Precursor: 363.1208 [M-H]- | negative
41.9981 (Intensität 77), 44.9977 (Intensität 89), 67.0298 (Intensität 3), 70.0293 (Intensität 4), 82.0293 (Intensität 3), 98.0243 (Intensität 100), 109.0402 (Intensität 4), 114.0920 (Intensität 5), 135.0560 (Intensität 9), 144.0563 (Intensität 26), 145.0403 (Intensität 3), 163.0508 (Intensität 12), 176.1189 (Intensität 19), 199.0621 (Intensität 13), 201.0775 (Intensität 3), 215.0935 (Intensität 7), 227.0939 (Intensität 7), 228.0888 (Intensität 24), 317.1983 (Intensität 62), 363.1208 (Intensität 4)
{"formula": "C18H16N6O3", "diagnostic_ions": "41.9981 = cyanate", "smiles": "c1nccn1-c1cc(CNC(=O)CCc2nc(-c3ccco3)no2)ccn1", "instrument": "Orbitrap ID-X", "collision_energy": "30% (normalized)"}
